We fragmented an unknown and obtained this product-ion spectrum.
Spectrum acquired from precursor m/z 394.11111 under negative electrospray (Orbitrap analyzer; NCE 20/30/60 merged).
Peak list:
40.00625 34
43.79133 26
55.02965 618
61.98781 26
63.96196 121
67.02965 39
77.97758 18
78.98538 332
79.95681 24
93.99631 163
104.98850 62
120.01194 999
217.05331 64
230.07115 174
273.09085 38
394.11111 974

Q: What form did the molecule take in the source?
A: [M-H]-
Q: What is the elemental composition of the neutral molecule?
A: C17H22ClN5O2S
Q: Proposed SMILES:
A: C1C=C(c2cccc(Cl)c2)CCN1c1nnc(C(C)NS(C)(=O)=O)n1C
